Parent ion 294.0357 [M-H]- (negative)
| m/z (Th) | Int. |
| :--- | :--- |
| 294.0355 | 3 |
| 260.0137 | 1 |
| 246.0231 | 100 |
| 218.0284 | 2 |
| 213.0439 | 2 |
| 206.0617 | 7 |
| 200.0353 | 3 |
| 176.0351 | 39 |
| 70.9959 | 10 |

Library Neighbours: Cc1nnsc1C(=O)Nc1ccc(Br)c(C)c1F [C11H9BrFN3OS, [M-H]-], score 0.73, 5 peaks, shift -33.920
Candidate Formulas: C10H4F3N7O (+0.1 ppm), C12H10FN3O3S (+1.0 ppm), C20H6FNO (-1.2 ppm), C9H17ClF3NS2 (-4.5 ppm), C8H12ClFN5O2P (+9.7 ppm); 59 CHNOPSFCl formulas within 10 ppm
Formula: C12H10FN3O3S
Smiles: n1nsc(C(=O)Nc2cc(C(=O)OC)ccc2F)c1C
Name: methyl 4-fluoro-3-(4-methyl-1,2,3-thiadiazole-5-amido)benzoate
Instrument: Bruker timsTOF Pro 2
Collision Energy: 20 eV
Ccs: 164.4
